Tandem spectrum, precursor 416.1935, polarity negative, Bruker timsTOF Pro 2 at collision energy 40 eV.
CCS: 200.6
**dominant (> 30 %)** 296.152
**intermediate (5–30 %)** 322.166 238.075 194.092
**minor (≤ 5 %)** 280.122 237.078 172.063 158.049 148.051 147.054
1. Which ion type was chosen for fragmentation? [M+HCOO]-
2. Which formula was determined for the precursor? C20H26N5O5-
3. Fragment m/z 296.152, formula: C16H18N5O-
4. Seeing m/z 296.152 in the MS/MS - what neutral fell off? C4H8O4
5. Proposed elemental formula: C19H25N5O3
6. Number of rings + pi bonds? 10
7. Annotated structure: CC(C)Oc1cccc(CN(C)c2ncnc3c2ncn3C(CO)CO)c1
